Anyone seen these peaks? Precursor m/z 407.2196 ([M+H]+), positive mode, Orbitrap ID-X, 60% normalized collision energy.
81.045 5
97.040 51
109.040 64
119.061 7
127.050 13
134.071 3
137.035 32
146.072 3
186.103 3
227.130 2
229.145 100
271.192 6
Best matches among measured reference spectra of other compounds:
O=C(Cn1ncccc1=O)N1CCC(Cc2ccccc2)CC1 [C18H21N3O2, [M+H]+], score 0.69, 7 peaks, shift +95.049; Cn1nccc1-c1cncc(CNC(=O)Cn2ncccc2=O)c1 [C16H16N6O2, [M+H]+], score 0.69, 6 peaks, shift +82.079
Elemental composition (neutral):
C22H26N6O2
Enter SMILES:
c1ccc2c(c1)nc(N1CC3CN(C(=O)Cn4ncccc4=O)CC3C1)n2C(C)C
